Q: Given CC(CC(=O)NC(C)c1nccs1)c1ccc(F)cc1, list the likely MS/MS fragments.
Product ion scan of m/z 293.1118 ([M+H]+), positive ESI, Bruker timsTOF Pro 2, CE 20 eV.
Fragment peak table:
# s [above 30% of base peak]
112.022 / 123.061 / 129.049
# m [5-30%]
293.112
# w [below 5%]
86.006 / 182.098
